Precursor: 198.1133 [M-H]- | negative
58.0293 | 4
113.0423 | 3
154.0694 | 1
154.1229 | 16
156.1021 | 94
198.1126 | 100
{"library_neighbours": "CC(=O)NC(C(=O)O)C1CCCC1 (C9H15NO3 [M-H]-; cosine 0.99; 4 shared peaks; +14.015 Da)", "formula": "C10H17NO3", "fragments": "156.1021 C8H14NO2-; 154.1229 C9H16NO-; 58.0293 C2H4NO-", "smiles": "CC(=O)NC1(C(=O)O)CCCCCC1", "instrument": "Orbitrap ID-X", "collision_energy": "NCE 20"}
